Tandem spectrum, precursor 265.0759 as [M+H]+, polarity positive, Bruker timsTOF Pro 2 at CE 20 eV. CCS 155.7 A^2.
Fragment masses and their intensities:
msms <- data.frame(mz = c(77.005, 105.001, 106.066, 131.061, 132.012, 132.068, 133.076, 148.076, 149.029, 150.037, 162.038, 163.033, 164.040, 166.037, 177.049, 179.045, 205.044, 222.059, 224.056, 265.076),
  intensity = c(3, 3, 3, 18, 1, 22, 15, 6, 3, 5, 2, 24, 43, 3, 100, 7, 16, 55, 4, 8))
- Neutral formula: C11H12N4O2S
- Structure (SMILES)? COC(=O)CSc1nnnn1-c1cccc(C)c1
